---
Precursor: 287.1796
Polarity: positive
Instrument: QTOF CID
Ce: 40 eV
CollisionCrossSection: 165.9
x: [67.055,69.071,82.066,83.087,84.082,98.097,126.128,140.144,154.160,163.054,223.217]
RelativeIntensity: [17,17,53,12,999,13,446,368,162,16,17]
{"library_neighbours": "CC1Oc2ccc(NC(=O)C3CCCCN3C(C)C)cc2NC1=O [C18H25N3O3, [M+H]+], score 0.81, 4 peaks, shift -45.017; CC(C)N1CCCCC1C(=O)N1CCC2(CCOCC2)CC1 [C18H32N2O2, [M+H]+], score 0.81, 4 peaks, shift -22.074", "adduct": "[M+H]+", "formula": "C14H26N2O2S", "fragments": "140.144 C9H18N+; 126.128 C8H16N+; 84.082 C5H10N+; 82.066 C5H8N+", "rdbe": "3", "smiles": "CC(C)(C#N)CS(=O)(=O)N1CCCC(C(C)(C)C)C1"}
